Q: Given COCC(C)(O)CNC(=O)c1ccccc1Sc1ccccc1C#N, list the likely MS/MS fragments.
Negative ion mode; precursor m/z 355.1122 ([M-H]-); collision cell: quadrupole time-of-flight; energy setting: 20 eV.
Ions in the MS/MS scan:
{153.0015, 100} {355.1118, 43}(C19H19N2O3S-) {219.1137, 24} {118.0297, 14}(C7H4NO-) {109.0118, 3}(C6H5S-)
Ion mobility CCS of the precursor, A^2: 190.4
